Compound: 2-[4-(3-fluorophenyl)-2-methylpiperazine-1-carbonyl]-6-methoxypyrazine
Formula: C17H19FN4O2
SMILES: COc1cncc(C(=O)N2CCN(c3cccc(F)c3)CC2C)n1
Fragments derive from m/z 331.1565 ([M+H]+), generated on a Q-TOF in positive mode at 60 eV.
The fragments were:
79.0303:11
82.0298:8
95.0294:3
104.0253:3
109.0407:100
122.0409:3
124.0569:3
127.0512:3
136.0527:32
138.0724:5
